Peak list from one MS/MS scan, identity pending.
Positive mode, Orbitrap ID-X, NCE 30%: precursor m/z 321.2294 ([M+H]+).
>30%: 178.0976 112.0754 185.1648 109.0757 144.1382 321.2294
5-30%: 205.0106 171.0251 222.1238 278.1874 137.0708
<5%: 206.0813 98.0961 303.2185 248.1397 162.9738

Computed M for [M+H]+: 321.2294 - 1.0073 = 320.2221
Mass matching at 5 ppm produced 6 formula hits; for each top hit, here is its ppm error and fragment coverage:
C14H29FN4O3 -0.8 ppm, 51%
C15H33N2O3P -2.4 ppm, 51%
C17H28N4O2 +2.8 ppm, 94%
We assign C17H28N4O2, which fits the MS/MS peaks best (+2.8 ppm; RDBE = 6).
How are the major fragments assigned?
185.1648 C10H21N2O+, loss of C7H8N2O
178.0976 C9H12N3O+, loss of C8H17NO
144.1382 C8H18NO+, loss of C9H11N3O
112.0754 C6H10NO+, loss of C11H19N3O
109.0757 C6H9N2+, loss of C11H20N2O2
Parts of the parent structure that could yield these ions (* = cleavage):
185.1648 *N1CCC(C(=O)NCC(C)C)CC1
109.0757 *Cc1c(C)n[nH]c1C
Output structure Cc1n[nH]c(C)c1CC(=O)N1CCC(C(=O)NCC(C)C)CC1, formula C17H28N4O2.
